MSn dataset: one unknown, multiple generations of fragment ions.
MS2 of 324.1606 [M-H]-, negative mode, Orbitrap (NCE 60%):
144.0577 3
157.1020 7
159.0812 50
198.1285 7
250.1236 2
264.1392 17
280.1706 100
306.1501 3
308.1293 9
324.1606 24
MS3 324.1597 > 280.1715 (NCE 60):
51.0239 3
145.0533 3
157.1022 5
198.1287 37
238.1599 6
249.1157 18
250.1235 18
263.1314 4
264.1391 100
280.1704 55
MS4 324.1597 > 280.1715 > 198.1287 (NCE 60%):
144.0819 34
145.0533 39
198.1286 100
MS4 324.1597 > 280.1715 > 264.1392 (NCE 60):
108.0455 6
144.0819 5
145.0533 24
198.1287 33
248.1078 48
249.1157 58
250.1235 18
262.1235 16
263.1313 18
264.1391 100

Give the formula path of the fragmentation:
C20H22NO3- -(CO2)-> C19H22NO- -(C5H6O)-> C14H16N-
C20H22NO3- -(CO2)-> C19H22NO- -(CH4)-> C18H18NO-
Formula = C20H23NO3
Smiles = Cc1cc(C)c(-c2c(O)[nH]c3c(c2=O)C(=O)CC(C)(C)C3)c(C)c1
